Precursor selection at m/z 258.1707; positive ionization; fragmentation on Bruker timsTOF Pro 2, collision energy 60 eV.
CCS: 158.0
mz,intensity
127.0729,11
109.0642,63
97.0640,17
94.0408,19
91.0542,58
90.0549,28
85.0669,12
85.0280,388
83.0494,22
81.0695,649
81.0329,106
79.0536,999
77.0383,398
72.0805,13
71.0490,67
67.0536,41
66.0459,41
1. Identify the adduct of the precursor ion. [M+H]+
2. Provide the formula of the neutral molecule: C13H23NO4
3. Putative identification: methyl 2-[3-(oxolan-2-yl)-N-(propan-2-yl)propanamido]acetate
4. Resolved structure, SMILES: COC(=O)CN(C(=O)CCC1CCCO1)C(C)C
